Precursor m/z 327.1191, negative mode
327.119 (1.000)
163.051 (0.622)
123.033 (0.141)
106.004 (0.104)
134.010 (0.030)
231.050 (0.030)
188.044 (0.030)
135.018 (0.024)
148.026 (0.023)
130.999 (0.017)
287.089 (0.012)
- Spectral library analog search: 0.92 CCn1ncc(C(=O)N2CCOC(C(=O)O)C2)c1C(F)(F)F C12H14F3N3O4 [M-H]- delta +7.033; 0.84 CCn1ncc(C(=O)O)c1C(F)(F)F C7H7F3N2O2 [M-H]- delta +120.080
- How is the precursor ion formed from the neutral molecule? [M-H]-
- Exact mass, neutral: 328.1259
- Formula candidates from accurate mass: C13H15F3N6O (+1.3 ppm), C12H26Cl2N4S (+2.6 ppm), C10H17ClN10O (-3.5 ppm); 59 CHNOPSFCl formulas within 10 ppm
- Elemental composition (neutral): C13H15F3N6O
- What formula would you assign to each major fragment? 188.044 C7H5F3N3-; 106.004 C4N3O-
- Detected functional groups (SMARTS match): amide; pyrazole; trifluoromethyl
- Tentative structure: FC(F)(F)c1nn(CC)cc1C(=O)Nc1nnc(C)n1C1CC1
- MS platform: Bruker timsTOF Pro 2
- Energy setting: stepped 20/40/60 eV
- Collision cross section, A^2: 176.3
